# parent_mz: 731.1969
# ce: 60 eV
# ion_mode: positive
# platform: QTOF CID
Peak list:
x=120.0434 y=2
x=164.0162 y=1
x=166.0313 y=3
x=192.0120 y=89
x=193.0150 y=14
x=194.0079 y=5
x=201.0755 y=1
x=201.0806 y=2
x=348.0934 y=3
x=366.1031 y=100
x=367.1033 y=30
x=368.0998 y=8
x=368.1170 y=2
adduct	[2M+H]+
neutral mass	365.0946
formula	C18H15N5O2S
precursor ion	C36H31N10O4S2+
rdbe	14
groups	amide, benzene ring, furan, thiazole
smiles	Cc1ccc(-c2nc(C(=O)Nc3cccc(-c4nncn4C)c3)cs2)o1
name	N-[3-(4-methyl-4H-1,2,4-triazol-3-yl)phenyl]-2-(5-methylfuran-2-yl)-1,3-thiazole-4-carboxamide
